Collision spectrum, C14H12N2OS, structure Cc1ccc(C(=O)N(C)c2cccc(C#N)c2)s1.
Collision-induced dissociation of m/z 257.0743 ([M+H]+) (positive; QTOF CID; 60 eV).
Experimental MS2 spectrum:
mz,intensity,formula
68.9793,5,
75.0231,10,C6H3+
76.0188,4,
77.0389,8,C6H5+
90.0333,4,
97.0109,42,C5H5S+
102.0339,30,C7H4N+
104.0495,8,C7H6N+
116.0370,5,C7H4N2+
125.0060,100,C6H5OS+
131.0607,14,C8H7N2+
144.0319,3,C8H4N2O+
Ion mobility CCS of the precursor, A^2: 157.7
